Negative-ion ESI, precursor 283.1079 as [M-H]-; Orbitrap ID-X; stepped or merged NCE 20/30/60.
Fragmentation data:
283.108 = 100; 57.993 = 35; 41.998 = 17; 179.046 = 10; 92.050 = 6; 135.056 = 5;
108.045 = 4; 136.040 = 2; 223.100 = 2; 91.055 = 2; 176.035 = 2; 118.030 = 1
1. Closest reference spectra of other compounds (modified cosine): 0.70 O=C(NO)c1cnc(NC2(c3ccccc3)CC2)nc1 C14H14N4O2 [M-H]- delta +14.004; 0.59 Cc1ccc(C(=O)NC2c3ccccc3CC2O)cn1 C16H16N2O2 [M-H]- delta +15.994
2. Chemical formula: C16H16N2O3
3. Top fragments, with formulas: 179.046 C8H7N2O3-; 57.993 CNO2-; 41.998 CNO-
4. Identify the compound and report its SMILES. O=C(NO)c1cccc(C(=O)NCCc2ccccc2)c1
